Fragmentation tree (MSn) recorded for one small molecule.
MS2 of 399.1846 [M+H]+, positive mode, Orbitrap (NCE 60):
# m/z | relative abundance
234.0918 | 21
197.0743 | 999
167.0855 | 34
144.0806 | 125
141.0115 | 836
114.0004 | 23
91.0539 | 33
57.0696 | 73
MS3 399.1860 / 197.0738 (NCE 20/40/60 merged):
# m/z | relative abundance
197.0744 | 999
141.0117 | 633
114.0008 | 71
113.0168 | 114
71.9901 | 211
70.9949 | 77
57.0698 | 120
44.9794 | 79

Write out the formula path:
C21H27N4O2S+, minus C12H14N2O gives C9H13N2OS+
Formula: C21H26N4O2S
Smiles: CC(=O)N(CC(C)C)c1nc(C)c(C(=O)NCCc2c[nH]c3ccccc23)s1
